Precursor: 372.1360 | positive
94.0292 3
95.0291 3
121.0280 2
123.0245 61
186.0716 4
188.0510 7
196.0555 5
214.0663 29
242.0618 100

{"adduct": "[M+H]+", "formula": "C19H18FN3O4", "fragments": "242.0618 C14H9FNO2+, 214.0663 C13H9FNO+, 196.0555 C13H7FN+, 186.0716 C12H9FN+, 123.0245 C7H4FO+, 95.0291 C6H4F+, 94.0292 C5H4NO+", "smiles": "NC(=O)C1CN(C(=O)c2cccc(NC(=O)c3ccc(F)cc3)c2)CCO1", "instrument": "Bruker timsTOF Pro 2", "collision_energy": "40 eV", "ccs": "189.9"}
